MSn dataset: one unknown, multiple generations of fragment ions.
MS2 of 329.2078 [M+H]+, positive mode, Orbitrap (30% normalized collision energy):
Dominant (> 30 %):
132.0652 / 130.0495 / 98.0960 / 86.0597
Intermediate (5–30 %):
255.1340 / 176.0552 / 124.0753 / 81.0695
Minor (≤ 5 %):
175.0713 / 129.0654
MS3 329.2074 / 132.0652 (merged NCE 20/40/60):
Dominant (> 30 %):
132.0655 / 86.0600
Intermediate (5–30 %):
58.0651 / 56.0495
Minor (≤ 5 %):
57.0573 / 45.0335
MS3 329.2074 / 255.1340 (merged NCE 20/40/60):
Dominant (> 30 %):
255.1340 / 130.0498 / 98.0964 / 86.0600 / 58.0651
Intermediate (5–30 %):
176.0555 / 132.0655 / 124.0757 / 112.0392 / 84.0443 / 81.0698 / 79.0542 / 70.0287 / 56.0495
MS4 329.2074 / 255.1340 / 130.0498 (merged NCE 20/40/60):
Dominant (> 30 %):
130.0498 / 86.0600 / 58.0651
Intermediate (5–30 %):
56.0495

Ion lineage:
C16H29N2O5+, minus C11H19NO2 gives C5H10NO3+
C16H29N2O5+, minus C4H10O gives C12H19N2O4+, minus C7H11NO gives C5H8NO3+
formula: C16H28N2O5
smiles: CCCCOC1CC(NC(=O)N2CCOC(C(=O)O)C2)C1(C)C
